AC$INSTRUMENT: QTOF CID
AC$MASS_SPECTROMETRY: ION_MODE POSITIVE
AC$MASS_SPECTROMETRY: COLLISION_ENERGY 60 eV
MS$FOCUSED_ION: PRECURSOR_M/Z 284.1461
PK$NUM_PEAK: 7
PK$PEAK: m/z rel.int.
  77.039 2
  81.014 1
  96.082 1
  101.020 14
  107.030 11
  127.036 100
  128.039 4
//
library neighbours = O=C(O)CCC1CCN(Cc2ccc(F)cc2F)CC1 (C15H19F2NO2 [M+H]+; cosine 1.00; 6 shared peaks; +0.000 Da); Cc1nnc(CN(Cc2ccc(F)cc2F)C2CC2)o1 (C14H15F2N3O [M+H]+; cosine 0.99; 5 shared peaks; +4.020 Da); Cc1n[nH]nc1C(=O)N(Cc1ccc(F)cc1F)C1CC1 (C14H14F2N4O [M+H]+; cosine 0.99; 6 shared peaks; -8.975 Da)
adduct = [M+H]+
candidate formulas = C10H25N3O2S2 (0.0 ppm), C15H19F2NO2 (+1.5 ppm), C8H16F3N7O (+7.0 ppm); 17 CHNOPSFCl formulas within 10 ppm
formula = C15H19F2NO2
smiles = C1CN(Cc2ccc(F)cc2F)CCCC1CC(=O)O
